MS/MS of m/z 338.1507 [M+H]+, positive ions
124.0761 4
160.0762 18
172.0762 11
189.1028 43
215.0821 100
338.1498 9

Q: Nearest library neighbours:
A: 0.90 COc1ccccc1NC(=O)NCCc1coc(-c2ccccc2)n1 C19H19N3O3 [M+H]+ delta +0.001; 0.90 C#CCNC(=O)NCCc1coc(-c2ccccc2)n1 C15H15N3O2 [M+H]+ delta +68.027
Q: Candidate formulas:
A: C11H21ClFN7O2 (+1.5 ppm), C19H19N3O3 (+2.3 ppm), C13H20N7O2P (+5.4 ppm), C14H25FNO5P (-6.0 ppm); 49 CHNOPSFCl formulas within 10 ppm
Q: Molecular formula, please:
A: C19H19N3O3
Q: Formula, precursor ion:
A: C19H20N3O3+
Q: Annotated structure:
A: COc1ccc(NC(=O)NCCc2coc(-c3ccccc3)n2)cc1
Q: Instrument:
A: Bruker timsTOF Pro 2
Q: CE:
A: 20 eV
Q: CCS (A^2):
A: 184.9
